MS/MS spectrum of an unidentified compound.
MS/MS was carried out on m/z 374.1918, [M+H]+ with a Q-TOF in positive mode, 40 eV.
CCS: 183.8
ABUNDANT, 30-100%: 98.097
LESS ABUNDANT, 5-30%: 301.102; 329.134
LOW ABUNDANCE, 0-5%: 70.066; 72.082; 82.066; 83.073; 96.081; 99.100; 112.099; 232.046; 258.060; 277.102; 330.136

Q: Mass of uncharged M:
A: 373.1835
Q: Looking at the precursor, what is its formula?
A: C17H29FN3O3S+
Q: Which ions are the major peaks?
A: 329.134 C15H22FN2O3S+; 301.102 C13H18FN2O3S+; 98.097 C6H12N+; 96.081 C6H10N+; 70.066 C4H8N+
Q: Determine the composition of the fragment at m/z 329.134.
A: C15H22FN2O3S+
Q: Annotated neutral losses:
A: C2H7N (dimethylamine or ethylamine) to 329.134
Q: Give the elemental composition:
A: C17H28FN3O3S
Q: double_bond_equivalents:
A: 5
Q: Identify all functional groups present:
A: methoxy; tertiary amine; sulfonamide; benzene ring; piperidine; aryl fluoride
Q: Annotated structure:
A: COc1cccc(S(=O)(=O)N(CCN(C)C)C2CCN(C)CC2)c1F
